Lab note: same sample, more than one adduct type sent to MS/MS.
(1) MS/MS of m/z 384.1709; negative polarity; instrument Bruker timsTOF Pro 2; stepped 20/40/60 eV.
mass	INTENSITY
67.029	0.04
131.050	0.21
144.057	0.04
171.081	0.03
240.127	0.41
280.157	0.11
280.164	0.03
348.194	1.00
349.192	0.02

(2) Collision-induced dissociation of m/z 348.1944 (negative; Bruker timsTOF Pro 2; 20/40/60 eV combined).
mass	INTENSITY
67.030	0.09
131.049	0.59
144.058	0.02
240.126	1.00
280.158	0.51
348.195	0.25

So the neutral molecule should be 349.2015 from 384.1709 as [M+Cl]-, 349.2017 from 348.1944 as [M-H]-.
Question: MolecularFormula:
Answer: C19H23N7
Question: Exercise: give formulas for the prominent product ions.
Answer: from the [M+Cl]- precursor, 348.194 C19H22N7-; 280.157 C16H18N5-; 144.057 C8H6N3-; 131.050 C7H5N3-; 67.029 C3H3N2-
Question: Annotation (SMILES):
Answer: Cc1cc(CNc2nc3ccccc3n2CCCn2ccnc2)n(C)n1
